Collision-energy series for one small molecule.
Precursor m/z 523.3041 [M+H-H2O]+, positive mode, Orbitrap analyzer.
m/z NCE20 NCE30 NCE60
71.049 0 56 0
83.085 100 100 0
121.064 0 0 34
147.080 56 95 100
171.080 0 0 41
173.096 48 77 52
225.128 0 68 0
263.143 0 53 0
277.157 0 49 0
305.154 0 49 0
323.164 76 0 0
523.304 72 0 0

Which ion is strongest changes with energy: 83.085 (C6H11+) at the low end, 147.080 (C10H11O+) at the high end.
Interpreted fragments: 323.164 C21H23O3+; 305.154 C21H21O2+; 277.157 C20H21O+; 263.143 C19H19O+; 225.128 C16H17O+; 173.096 C12H13O+; 171.080 C12H11O+; 147.080 C10H11O+. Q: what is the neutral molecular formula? C32H44O7. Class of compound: Steroids and steroid derivatives / Pregnane steroids. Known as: Ciclesonide. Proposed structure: CC(C)C(=O)OCC(=O)C12OC(C3CCCCC3)OC1CC1C3CCC4=CC(=O)C=CC4(C)C3C(O)CC12C.
